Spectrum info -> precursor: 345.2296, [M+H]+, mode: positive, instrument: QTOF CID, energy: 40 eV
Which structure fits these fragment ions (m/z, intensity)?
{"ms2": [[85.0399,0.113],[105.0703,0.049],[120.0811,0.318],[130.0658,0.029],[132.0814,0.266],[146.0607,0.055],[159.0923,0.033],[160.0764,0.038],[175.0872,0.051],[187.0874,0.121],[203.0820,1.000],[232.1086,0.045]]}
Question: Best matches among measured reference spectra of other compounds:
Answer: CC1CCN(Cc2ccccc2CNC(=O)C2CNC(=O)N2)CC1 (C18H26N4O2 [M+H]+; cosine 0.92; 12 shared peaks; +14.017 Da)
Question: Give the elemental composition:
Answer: C19H28N4O2
Question: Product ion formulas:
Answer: 203.0820 C11H11N2O2+; 187.0874 C11H11N2O+; 175.0872 C10H11N2O+; 146.0607 C9H8NO+; 132.0814 C9H10N+; 120.0811 C8H10N+; 105.0703 C8H9+; 85.0399 C3H5N2O+
Question: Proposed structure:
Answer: CN(Cc1ccccc1CNC(=O)C1CNC(=O)N1)C1CCCCC1
Question: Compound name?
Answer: N-[(2-{[cyclohexyl(methyl)amino]methyl}phenyl)methyl]-2-oxoimidazolidine-4-carboxamide
